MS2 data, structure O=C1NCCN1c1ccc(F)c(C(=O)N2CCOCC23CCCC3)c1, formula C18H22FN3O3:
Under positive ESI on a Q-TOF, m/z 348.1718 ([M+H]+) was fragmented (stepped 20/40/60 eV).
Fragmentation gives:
over 30%: [207.057 [C10H8FN2O2+] / 250.099 [C12H13FN3O2+] / 179.062 [C9H8FN2O+] / 268.110 [C12H15FN3O3+]]
5 to 30%: [348.172 [C18H23FN3O3+] / 206.073 [C10H9FN3O+] / 109.045 [C7H6F+] / 251.096]
Ion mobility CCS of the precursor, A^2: 180.2
